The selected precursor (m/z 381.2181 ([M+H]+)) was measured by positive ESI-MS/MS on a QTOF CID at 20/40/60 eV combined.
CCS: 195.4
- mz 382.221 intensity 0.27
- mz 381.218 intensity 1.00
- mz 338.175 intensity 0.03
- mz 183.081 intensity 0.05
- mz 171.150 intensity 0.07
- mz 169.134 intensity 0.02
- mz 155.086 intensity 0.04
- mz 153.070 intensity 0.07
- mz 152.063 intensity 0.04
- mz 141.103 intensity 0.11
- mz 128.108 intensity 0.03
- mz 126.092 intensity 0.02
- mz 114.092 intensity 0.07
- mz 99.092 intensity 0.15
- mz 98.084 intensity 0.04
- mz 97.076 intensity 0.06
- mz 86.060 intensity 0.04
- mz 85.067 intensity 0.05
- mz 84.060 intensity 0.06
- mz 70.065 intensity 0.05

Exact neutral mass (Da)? 380.2100
Elemental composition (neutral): C23H28N2O3
Best-matching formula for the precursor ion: C23H29N2O3+
In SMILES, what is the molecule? O=C(COc1ccc(-c2ccccc2)cc1)N1CCN(CC2CCCO2)CC1
